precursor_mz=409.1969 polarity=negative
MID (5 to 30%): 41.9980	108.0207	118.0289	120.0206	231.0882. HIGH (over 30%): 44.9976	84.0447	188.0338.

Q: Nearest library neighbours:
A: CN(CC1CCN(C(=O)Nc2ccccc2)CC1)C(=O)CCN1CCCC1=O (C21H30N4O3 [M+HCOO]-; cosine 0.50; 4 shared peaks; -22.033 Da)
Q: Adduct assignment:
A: [M+HCOO]-
Q: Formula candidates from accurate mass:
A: C12H25FN8O4 (+1.1 ppm), C19H28N2O5 (-3.1 ppm), C13H26F2N8S (+4.9 ppm), C12H28N8O3S (-5.0 ppm); 22 CHNOPSFCl formulas within 5 ppm
Q: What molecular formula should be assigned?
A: C19H28N2O5
Q: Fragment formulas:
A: 188.0338 C10H6NO3-; 120.0206 C7H4O2-; 118.0289 C7H4NO-; 84.0447 C4H6NO-; 44.9976 CHO2-; 41.9980 CNO-
Q: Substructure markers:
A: 41.9980 = cyanate
Q: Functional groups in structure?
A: ester, amide, methoxy, benzene ring
Q: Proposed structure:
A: COC(=O)CCCNC(=O)C(CC(C)C)NC(=O)c1ccc(OC)cc1
Q: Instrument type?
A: Orbitrap ID-X
Q: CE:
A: NCE 60%
